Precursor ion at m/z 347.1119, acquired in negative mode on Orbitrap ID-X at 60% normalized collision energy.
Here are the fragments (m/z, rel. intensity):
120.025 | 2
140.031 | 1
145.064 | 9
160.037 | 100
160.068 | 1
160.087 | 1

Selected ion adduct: [M-H]-
Which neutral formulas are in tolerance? C14H28Cl2FO2P (+1.1 ppm), C17H15F3N4O (-1.8 ppm), C13H21ClN4O5 (-2.5 ppm), C13H27Cl2FN2OS (-3.9 ppm), C12H13FN10O2 (-4.4 ppm); 44 CHNOPSFCl formulas within 5 ppm
Determine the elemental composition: C17H15F3N4O
SMILES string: Cc1nc2cc(NC(=O)Nc3cccc(C(F)(F)F)c3)ccc2n1C
